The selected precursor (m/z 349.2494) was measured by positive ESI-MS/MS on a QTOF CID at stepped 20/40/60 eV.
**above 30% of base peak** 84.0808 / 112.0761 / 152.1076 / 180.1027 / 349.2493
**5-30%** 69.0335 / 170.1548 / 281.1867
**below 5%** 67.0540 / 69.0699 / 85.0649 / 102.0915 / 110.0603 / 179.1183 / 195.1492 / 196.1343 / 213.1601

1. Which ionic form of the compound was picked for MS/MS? [M+H]+
2. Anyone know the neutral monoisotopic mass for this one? 348.2413
3. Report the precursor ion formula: C20H33N2O3+
4. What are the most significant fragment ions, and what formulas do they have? 180.1027 C10H14NO2+, 170.1548 C10H20NO+, 152.1076 C9H14NO+, 112.0761 C6H10NO+, 84.0808 C5H10N+
5. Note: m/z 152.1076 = C9H14NO+
6. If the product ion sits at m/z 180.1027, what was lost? C10H19NO
7. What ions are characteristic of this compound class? 84.0808 = tetrahydropyridinium (piperidine type)
8. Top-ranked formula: C20H32N2O3
9. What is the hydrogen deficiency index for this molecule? 6
10. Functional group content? amide, piperidine
11. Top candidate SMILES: O=C(C1CC1)N1CCCC(C(=O)N(CC2CCCO2)C2CCCC2)C1
12. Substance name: N-cyclopentyl-1-cyclopropanecarbonyl-N-[(oxolan-2-yl)methyl]piperidine-3-carboxamide
